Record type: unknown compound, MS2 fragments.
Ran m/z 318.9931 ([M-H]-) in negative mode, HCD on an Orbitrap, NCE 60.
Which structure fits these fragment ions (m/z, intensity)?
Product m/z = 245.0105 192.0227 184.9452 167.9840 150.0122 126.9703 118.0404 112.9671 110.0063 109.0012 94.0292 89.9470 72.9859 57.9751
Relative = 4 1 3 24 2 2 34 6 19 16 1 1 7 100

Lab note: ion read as [M-H]-, so M = 318.9931 + 1.0073 = 320.0004 Da.
Only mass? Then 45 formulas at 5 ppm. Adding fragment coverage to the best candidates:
C7H5F5N4O3S +0.4 ppm, 98%
C10H5ClN8OS +2.6 ppm, 92%
C10H7F3N4OS2 -3.0 ppm, 100%
C9H10Cl2N6OS -3.2 ppm, 92%
Formula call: C10H7F3N4OS2 | -3.0 ppm | RDBE 8
Peak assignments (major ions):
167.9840 C3HF3N3S-, loss of C7H5NOS
110.0063 C5H4NS-, loss of C5H2F3N3OS
57.9751 CNS-, loss of C9H6F3N3OS
Answer: C10H7F3N4OS2, O=C(CSc1ccccn1)Nc1nnc(C(F)(F)F)s1
